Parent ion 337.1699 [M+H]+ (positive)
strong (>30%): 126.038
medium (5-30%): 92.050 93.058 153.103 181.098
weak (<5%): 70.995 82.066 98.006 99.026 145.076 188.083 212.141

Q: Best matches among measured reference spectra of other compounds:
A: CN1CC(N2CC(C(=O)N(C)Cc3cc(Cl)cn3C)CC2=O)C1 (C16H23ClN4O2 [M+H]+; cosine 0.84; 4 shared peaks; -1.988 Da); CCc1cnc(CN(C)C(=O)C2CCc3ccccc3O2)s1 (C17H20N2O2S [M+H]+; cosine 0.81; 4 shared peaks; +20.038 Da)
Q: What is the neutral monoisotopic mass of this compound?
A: 336.1620
Q: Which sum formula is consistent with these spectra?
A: C16H24N4O2S
Q: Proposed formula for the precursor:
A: C16H25N4O2S+
Q: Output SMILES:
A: CCc1ncc(CN(C)CCN2C(=O)NC3(CCCC3)C2=O)s1
Q: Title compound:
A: 3-(2-{[(2-ethyl-1,3-thiazol-5-yl)methyl](methyl)amino}ethyl)-1,3-diazaspiro[4.4]nonane-2,4-dione
Q: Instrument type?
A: Bruker timsTOF Pro 2
Q: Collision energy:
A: 40 eV
Q: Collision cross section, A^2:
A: 180.5
